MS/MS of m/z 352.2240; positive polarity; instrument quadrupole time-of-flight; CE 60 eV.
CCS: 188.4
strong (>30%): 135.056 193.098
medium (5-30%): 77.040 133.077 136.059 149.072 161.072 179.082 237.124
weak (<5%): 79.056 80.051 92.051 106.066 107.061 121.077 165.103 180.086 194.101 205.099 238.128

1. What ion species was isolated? [M+H]+
2. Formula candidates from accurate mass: C18H29N3O4 (+2.6 ppm), C18H30ClN5 (-6.4 ppm), C15H33N3O4S (-7.0 ppm), C18H32ClF2NO (+7.6 ppm); 26 CHNOPSFCl formulas within 10 ppm
3. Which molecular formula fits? C18H29N3O4
4. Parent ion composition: C18H30N3O4+
5. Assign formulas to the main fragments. 237.124 C12H17N2O3+; 193.098 C10H13N2O2+; 179.082 C9H11N2O2+; 161.072 C9H9N2O+; 149.072 C8H9N2O+; 135.056 C7H7N2O+; 133.077 C8H9N2+; 77.040 C6H5+
6. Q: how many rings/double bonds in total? 6
7. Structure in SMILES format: CC(C)(O)C1CN(C(=O)c2nn(CCOC)c3c2CC(C)OC3C)C1
